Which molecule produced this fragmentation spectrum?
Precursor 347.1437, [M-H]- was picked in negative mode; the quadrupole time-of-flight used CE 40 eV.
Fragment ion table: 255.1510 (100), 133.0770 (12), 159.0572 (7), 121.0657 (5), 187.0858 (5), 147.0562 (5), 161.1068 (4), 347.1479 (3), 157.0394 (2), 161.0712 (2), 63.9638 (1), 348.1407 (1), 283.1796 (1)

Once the [M-H]- adduct is accounted for, M = 347.1437 + 1.0073 = 348.1510 Da.
10 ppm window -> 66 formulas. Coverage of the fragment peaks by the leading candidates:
C16H18F2N6O -0.1 ppm, 98%
C18H24N2O3S +0.6 ppm, 99%
C13H19F3N6O2 -3.4 ppm, 96%
C12H25N6O2PS +3.6 ppm, 99%
C11H21FN8O2S +5.0 ppm, 99%
Fragment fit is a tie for C18H24N2O3S and C12H25N6O2PS. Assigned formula C18H24N2O3S (+0.6 ppm, RDBE 8).
Observed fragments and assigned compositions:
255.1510 C16H19N2O-, loss of C2H4O2S
187.0858 C11H11N2O-, loss of C7H12O2S
161.1068 C10H13N2-, loss of C8H10O3S
159.0572 C9H7N2O-, loss of C9H16O2S
147.0562 C8H7N2O-, loss of C10H16O2S
133.0770 C8H9N2-, loss of C10H14O3S
121.0657 C8H9O-, loss of C10H14N2O2S
Substructure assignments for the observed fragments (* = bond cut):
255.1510 *CN(*)c1cc(NC(=O)CC2=CCCCC2)ccc1C
121.0657 *C(=O)CC1=CCCCC1
Candidate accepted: Cc1ccc(NC(=O)CC2=CCCCC2)cc1N1CCCS1(=O)=O, C18H24N2O3S.
